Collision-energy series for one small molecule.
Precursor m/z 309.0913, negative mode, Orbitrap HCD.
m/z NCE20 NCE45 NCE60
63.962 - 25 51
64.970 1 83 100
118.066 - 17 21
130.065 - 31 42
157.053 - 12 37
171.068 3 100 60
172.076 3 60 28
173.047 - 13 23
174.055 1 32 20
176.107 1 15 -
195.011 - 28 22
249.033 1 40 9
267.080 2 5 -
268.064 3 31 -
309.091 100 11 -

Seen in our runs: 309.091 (C14H17N2O4S-) tops the low-energy scan, 64.970 (HO2S-) tops the high-energy scan.
- In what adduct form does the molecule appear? [M-H]-
- MS2 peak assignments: 249.033 C11H9N2O3S-; 195.011 C9H7O3S-; 172.076 C11H10NO-; 130.065 C9H8N-; 64.970 HO2S-; 63.962 O2S-
- Provide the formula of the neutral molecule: C14H18N2O4S
- Structure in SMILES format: COCCNS(=O)(=O)c1ccc(-c2c(C)noc2C)cc1
- Name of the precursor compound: 4-(3,5-DIMETHYL-1,2-OXAZOL-4-YL)-N-(2-METHOXYETHYL)BENZENE-1-SULFONAMIDE
